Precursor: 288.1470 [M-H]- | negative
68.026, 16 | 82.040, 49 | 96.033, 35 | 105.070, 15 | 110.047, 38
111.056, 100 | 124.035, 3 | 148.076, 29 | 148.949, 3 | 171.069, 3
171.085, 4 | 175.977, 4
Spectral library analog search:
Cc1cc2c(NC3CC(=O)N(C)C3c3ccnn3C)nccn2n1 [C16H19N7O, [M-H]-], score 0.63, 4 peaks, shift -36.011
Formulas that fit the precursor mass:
C14H19N5O2 (+1.4 ppm), C14H27NOS2 (+3.0 ppm), C12H24N3O3P (-4.3 ppm); 12 CHNOPSFCl formulas within 10 ppm
Molecular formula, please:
C14H19N5O2
Product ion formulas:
148.076 C9H10NO-; 110.047 C3H4N5-; 105.070 C8H9-; 82.040 C3H4N3-
Translate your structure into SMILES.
CCc1ccc(C(=O)NC(C)(COC)c2nn[nH]n2)cc1
Which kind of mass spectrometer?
Bruker timsTOF Pro 2
Collision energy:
60 eV
